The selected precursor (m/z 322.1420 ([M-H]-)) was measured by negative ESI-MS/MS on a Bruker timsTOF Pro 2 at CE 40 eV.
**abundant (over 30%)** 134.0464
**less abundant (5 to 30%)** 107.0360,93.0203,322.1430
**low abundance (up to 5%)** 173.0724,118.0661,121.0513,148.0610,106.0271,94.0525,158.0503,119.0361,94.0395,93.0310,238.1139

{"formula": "C16H17N7O", "smiles": "CN1C(=O)CC(CNc2nccn3cnnc23)C1c1cccnc1"}
